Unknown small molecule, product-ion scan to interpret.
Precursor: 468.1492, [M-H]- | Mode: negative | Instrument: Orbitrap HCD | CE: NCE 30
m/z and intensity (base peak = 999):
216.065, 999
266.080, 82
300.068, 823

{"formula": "C25H27NO6S", "smiles": "COC(=O)C1=C(C)NC2=C(C(=O)CC(c3cccs3)C2)C1c1ccc(OC)c(OC)c1OC"}
